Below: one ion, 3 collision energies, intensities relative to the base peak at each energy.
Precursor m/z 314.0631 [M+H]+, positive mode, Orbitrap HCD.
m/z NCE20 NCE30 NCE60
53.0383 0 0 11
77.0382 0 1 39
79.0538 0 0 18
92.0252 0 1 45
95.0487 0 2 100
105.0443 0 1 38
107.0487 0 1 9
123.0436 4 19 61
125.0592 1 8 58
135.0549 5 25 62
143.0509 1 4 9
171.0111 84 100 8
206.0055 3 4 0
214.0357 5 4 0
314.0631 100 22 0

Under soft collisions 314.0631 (C12H16N3O3S2+) leads; under hard collisions 95.0487 (C6H7O+) leads.
Question: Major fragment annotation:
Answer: 171.0111 C7H7O3S+, 95.0487 C6H7O+, 79.0538 C6H7+, 77.0382 C6H5+
Question: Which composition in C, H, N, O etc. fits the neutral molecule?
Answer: C12H15N3O3S2
Question: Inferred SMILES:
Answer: n1nc(NS(=O)(=O)c2ccc(OC)cc2)sc1C(C)C
